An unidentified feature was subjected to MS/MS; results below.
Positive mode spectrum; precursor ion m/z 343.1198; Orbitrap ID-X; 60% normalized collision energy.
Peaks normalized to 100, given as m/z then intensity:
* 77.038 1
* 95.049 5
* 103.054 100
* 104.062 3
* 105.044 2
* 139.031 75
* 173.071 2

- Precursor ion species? [M+H]+
- Composition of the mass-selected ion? C19H20ClN2O2+
- Neutral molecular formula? C19H19ClN2O2
- Number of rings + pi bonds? 11
- What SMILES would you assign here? Cc1ccc(N2C(=O)CC(NCCc3ccc(Cl)cc3)C2=O)cc1
- Can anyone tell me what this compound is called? 3-{[2-(4-chlorophenyl)ethyl]amino}-1-(4-methylphenyl)pyrrolidine-2,5-dione
